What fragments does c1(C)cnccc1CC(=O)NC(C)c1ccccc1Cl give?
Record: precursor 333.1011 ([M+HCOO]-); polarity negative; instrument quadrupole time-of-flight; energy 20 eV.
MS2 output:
abundant (above 30% of base peak) at m/z 106.0670 [C7H8N-], 287.0962 [C16H16ClN2O-].
